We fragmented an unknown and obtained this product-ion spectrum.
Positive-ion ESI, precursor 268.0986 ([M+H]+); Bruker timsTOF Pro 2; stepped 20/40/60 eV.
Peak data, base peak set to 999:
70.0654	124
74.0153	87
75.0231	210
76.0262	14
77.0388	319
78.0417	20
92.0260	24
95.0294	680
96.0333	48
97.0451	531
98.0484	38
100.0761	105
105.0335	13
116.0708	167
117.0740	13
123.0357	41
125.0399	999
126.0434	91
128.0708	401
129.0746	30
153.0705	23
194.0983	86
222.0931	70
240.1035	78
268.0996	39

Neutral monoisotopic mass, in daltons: 267.0907
Deduce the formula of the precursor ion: C13H15FNO4+
Label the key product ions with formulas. 128.0708 C6H10NO2+; 125.0399 C7H6FO+; 116.0708 C5H10NO2+; 97.0451 C6H6F+; 95.0294 C6H4F+; 77.0388 C6H5+; 75.0231 C6H3+; 70.0654 C4H8N+
m/z 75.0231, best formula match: C6H3+
Neutral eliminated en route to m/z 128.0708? C7H5FO2
Diagnostic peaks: 77.0388 = phenyl
State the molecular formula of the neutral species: C13H14FNO4
Calc. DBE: 7
Can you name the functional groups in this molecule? carboxylic acid; amide; benzene ring; aryl fluoride
Deduced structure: O=C(O)CN(C(=O)COc1ccccc1F)C1CC1
Library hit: 2-[N-cyclopropyl-2-(2-fluorophenoxy)acetamido]acetic acid
